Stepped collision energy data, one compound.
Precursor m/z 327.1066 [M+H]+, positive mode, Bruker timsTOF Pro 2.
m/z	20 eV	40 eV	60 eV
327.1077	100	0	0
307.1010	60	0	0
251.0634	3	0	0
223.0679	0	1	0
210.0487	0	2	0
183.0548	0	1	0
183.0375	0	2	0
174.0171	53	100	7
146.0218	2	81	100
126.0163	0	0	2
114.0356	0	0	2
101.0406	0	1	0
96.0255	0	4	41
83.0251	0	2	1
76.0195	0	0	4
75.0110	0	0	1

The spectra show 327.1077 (C14H14F3N4O2+) as the strongest signal at low energy, with 146.0218 (C6H3F3N+) taking its place at high energy.
What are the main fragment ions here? 307.1010 C14H13F2N4O2+, 174.0171 C7H3F3NO+, 146.0218 C6H3F3N+. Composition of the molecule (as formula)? C14H13F3N4O2. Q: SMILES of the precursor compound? Cc1noc(C2CCN(C(=O)c3cccnc3C(F)(F)F)C2)n1. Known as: 3-[3-(3-methyl-1,2,4-oxadiazol-5-yl)pyrrolidine-1-carbonyl]-2-(trifluoromethyl)pyridine.
